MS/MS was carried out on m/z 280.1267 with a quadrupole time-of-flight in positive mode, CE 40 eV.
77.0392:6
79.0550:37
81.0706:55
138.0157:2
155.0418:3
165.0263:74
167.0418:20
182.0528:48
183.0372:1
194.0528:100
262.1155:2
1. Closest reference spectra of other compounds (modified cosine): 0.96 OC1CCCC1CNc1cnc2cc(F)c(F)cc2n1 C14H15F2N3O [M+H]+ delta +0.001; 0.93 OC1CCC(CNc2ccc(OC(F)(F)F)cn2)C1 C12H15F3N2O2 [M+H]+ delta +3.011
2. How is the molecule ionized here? [M+H]+
3. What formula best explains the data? C14H15F2N3O
4. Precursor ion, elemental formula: C14H16F2N3O+
5. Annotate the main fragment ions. 194.0528 C9H6F2N3+; 182.0528 C8H6F2N3+; 167.0418 C8H5F2N2+; 165.0263 C8H3F2N2+; 81.0706 C6H9+
6. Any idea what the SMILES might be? c1c(F)c(F)cc2nc(NCC3CCC(O)C3)cnc12
